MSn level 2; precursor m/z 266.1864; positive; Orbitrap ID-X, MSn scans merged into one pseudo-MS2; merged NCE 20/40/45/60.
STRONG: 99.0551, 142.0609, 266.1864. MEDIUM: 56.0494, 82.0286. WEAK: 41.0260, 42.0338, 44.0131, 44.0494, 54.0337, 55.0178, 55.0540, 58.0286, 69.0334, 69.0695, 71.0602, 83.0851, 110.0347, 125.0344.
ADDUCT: [M+H]+
NEUTRAL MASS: 265.1790
CANDIDATE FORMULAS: C14H23N3O2 (+0.4 ppm), C7H23N9S (-2.2 ppm), C9H24ClN7 (+3.6 ppm), C11H24FN3O3 (-3.9 ppm)
FORMULA: C14H23N3O2
SMILES: CCC(NC(=O)c1cc(=O)[nH]n1C)C1CCCCC1
